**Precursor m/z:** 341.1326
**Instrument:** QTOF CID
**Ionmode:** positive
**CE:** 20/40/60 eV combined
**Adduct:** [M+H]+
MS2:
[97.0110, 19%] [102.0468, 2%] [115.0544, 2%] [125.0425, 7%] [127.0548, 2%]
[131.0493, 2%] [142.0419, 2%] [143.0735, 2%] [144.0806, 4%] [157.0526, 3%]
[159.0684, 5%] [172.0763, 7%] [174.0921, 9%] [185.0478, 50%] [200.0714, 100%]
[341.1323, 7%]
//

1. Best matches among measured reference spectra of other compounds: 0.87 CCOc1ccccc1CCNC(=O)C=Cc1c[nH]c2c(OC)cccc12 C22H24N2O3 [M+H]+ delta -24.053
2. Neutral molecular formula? C19H20N2O2S
3. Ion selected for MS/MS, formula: C19H21N2O2S+
4. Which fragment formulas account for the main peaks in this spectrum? 200.0714 C12H10NO2+; 185.0478 C11H7NO2+; 174.0921 C11H12NO+; 125.0425 C7H9S+; 97.0110 C5H5S+
5. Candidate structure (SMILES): COc1ccccc1-c1c[nH]cc1C(=O)NC(C)Cc1ccsc1
